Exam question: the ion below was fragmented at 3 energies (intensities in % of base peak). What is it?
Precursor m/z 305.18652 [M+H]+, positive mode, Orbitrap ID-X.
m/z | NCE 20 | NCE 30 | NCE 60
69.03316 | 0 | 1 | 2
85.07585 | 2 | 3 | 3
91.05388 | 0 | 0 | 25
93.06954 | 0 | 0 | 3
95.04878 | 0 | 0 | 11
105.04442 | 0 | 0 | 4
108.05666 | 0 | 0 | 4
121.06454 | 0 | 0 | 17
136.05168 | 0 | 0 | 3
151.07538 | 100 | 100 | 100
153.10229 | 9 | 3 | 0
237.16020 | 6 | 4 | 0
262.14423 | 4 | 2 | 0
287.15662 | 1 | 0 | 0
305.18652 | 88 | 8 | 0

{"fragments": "151.07538 C9H11O2+; 121.06454 C8H9O+; 95.04878 C6H7O+; 91.05388 C7H7+", "formula": "C17H24N2O3", "smiles": "COc1cc(CN2CCN(C(=O)C3CC3)CC2)cc(OC)c1", "name": "1-cyclopropanecarbonyl-4-[(3,5-dimethoxyphenyl)methyl]piperazine"}
